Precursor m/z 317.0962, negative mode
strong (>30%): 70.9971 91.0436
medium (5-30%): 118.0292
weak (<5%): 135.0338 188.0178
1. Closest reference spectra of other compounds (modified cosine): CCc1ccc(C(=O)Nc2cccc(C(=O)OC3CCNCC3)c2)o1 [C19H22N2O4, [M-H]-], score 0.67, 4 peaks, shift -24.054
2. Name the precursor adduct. [M-H]-
3. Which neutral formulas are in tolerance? C15H20ClFO4 (+0.2 ppm), C16H18N2O3S (-1.1 ppm), C9H24ClN4O2PS (-3.6 ppm), C16H16ClFN4 (-4.0 ppm), C10H16FN6O3P (+9.2 ppm); 64 CHNOPSFCl formulas within 10 ppm
4. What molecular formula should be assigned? C16H18N2O3S
5. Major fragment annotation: 118.0292 C7H4NO-, 91.0436 C6H5N-
6. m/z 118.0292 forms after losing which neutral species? C9H13NO2S
7. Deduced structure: Cc1nc(CC(=O)Nc2ccc(C(=O)OC(C)C)cc2)cs1
8. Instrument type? Bruker timsTOF Pro 2
9. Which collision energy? 60 eV
10. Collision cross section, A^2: 187.1
